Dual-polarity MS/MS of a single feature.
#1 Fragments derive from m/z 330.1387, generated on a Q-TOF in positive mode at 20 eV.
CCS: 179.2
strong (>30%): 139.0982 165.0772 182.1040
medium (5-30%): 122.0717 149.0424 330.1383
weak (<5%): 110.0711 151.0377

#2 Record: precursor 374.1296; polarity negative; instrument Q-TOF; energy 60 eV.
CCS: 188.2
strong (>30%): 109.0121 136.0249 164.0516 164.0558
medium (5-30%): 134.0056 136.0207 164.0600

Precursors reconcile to 329.1314 from 330.1387 as [M+H]+, 329.1314 from 374.1296 as [M+HCOO]-.
Formula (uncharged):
C16H19N5OS
Interpreted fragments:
from the [M+H]+ precursor, 182.1040 C7H12N5O+; 165.0772 C7H9N4O+; 149.0424 C9H9S+; 139.0982 C6H11N4+; 122.0717 C6H8N3+
Annotated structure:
O=C(NCc1nnc2n1CCC2)NC1CCSc2ccccc21
